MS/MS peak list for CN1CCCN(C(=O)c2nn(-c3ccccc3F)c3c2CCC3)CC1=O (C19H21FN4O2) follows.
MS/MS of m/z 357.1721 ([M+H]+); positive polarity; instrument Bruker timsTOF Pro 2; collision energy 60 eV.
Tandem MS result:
95.029:88 122.041:122 133.047:46 135.049:777 147.061:44 148.057:65 154.066:41 173.053:127 185.066:49 200.075:50 201.084:119 227.062:102 228.092:41 229.078:999 242.111:64
